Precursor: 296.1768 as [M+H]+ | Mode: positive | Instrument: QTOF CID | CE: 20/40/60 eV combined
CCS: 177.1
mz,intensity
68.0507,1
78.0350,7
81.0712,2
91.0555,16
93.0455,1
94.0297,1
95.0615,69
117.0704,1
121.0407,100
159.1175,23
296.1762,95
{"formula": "C18H21N3O", "smiles": "O=C(Nc1cccnc1)NC(c1ccccc1)C1CCCC1"}
